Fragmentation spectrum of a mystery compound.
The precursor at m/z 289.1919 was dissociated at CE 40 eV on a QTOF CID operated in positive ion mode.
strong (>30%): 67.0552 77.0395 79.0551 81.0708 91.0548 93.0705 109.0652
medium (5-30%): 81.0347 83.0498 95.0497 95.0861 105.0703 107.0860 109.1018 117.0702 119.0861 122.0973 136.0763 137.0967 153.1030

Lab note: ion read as [M+H]+, so M = 289.1919 - 1.0073 = 288.1846 Da.
Mass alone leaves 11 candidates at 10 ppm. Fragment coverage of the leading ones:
C10H24N8S +0.6 ppm, 77%
C17H24N2O2 +2.9 ppm, 100%
C10H21FN8O +8.3 ppm, 99%
C12H22F2N6 -9.6 ppm, 77%
Equal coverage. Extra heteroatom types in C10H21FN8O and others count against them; C17H24N2O2 stands (+2.9 ppm, RDBE 7).
Explained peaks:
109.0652 C7H9O+, loss of C10H16N2O
93.0705 C7H9+, loss of C10H16N2O2
91.0548 C7H7+, loss of C10H18N2O2
81.0708 C6H9+, loss of C11H16N2O2
79.0551 C6H7+, loss of C11H18N2O2
77.0395 C6H5+, loss of C11H20N2O2
67.0552 C5H7+, loss of C12H18N2O2
Annotation: C1CCc2c(CNC3C4CCOC4C34CCC4)noc2C1, C17H24N2O2
